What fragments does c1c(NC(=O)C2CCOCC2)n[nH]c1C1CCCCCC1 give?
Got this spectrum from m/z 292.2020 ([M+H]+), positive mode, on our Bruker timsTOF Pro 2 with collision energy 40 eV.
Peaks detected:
- strong, 30-100%: 180.150 [C10H18N3+]
- medium, 5-30%: 84.056 [C3H6N3+], 246.198 [C15H24N3+], 150.103 [C8H12N3+], 274.192 [C16H24N3O+], 85.065 [C5H9O+], 190.135 [C11H16N3+]
- weak, 0-5%: 192.151 [C11H18N3+]
Collision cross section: 180.4
